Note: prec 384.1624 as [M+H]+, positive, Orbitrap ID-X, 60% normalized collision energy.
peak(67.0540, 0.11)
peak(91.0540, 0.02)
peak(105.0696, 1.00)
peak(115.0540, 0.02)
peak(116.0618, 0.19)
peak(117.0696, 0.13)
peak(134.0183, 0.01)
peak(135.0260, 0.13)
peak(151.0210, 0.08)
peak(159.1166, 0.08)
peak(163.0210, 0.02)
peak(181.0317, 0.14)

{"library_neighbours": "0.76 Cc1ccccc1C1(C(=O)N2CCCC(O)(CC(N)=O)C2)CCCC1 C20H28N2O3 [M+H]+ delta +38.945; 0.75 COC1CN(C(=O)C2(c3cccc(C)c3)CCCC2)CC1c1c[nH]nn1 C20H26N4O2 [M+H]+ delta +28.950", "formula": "C22H25NO3S", "precursor_ion": "C22H26NO3S+", "fragments": "181.0317 C9H9O2S+; 159.1166 C12H15+; 151.0210 C8H7OS+; 135.0260 C8H7S+; 117.0696 C9H9+; 116.0618 C9H8+; 105.0696 C8H9+; 67.0540 C5H7+", "smiles": "Cc1cccc(C2(NC(=O)C3CCS(=O)(=O)c4ccccc43)CCCC2)c1", "name": "N-[1-(3-methylphenyl)cyclopentyl]-1,1-dioxo-3,4-dihydro-2H-1lambda6-benzothiopyran-4-carboxamide"}
